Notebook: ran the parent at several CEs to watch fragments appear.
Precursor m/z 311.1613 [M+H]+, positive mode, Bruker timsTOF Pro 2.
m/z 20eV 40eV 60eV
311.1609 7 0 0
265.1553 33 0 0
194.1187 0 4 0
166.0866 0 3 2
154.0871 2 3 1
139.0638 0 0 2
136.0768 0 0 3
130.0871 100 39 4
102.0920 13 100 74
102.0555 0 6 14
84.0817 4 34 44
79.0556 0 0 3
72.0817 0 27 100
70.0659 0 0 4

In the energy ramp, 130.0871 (C6H12NO2+) starts as the base peak and 72.0817 (C4H10N+) ends as it.
fragments	265.1553 C14H21N2O3+, 130.0871 C6H12NO2+, 102.0920 C5H12NO+, 102.0555 C4H8NO2+, 84.0817 C5H10N+, 72.0817 C4H10N+
formula	C15H22N2O5
smiles	CCC(C(=O)O)N(C)CC(=O)Nc1cc(OC)cc(OC)c1
name	2-({[(3,5-dimethoxyphenyl)carbamoyl]methyl}(methyl)amino)butanoic acid
